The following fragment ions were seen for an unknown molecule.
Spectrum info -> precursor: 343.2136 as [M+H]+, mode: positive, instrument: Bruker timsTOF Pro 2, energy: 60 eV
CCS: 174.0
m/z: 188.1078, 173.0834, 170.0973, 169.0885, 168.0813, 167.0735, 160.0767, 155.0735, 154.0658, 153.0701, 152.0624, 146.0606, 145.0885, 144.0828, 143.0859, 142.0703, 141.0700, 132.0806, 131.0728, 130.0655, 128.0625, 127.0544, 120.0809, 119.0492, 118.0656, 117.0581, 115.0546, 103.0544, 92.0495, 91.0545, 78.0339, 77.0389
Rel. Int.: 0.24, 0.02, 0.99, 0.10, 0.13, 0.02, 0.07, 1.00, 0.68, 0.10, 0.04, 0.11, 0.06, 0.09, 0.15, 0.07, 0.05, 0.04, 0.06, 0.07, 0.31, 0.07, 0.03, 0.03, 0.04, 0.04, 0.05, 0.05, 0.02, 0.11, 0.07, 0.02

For [M+H]+ the neutral molecule weighs 343.2136 - 1.0073 = 342.2063.
At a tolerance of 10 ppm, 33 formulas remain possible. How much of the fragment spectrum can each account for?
C10H28FN8O2P +1.9 ppm, 62%
C19H26N4O2 +2.2 ppm, 97%
C12H23FN10O +6.7 ppm, 58%
C24H26N2 -9.6 ppm, 87%
Fragment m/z 188.1078 (C12H14NO+) is derivable from C19H26N4O2 only; C24H26N2 lacks the atoms for it.
The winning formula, C19H26N4O2, shows a +2.2 ppm deviation and RDBE 9.
Annotated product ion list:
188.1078 C12H14NO+, loss of C7H13N3O
170.0973 C12H12N+, loss of C7H15N3O2
155.0735 C11H9N+, loss of C8H18N3O2
154.0658 C11H8N+, loss of C8H19N3O2
128.0625 C10H8+, loss of C9H19N4O2
Which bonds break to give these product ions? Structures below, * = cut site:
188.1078 *C(=O)c1cc(C)ccc1N1CCCC1
Which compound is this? (3aR,7aS)-1-methyl-5-[5-methyl-2-(pyrrolidin-1-yl)benzoyl]-octahydro-1H-imidazo[4,5-c]pyridin-2-one, C19H26N4O2, SMILES O=C(c1cc(C)ccc1N1CCCC1)N1CCC2C(C1)NC(=O)N2C.
